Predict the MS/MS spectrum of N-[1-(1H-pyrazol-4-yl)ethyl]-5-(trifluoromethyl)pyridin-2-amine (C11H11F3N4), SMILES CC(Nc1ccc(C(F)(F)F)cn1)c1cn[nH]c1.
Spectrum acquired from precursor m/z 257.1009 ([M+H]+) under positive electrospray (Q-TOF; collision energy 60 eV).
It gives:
# big peaks, over 30%
95.061,126.015,146.022
# mid-size peaks, 5 to 30%
68.050,69.045,75.005,143.042,163.048
# small peaks, up to 5%
78.035,119.011
CCS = 154.7
